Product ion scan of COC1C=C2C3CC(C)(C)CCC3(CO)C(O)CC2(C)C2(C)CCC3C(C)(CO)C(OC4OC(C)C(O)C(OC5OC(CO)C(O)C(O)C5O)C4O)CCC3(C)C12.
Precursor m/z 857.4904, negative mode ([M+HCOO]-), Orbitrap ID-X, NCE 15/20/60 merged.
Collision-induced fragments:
strong (>30%): 59.0136 71.0137 85.0294 101.0244
medium (5-30%): 55.0187 73.0293 83.0137 87.0087 89.0244 95.0138 97.0295 99.0088 99.0452 109.0296 113.0245 127.0402 145.0509 439.3235 811.4849
weak (<5%): 81.0345
